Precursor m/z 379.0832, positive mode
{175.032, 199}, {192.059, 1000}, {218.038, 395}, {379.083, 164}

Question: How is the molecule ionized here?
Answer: [M+H]+
Question: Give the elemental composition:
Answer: C17H13F3N4OS
Question: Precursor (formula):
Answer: C17H14F3N4OS+
Question: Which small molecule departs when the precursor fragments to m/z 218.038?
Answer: C7H6F3N
Question: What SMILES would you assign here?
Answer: N(Cc1nccnc1-c1ccsc1)C(=O)Nc1ccc(C(F)(F)F)cc1
Question: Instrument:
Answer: Orbitrap ID-X
Question: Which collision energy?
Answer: NCE 15
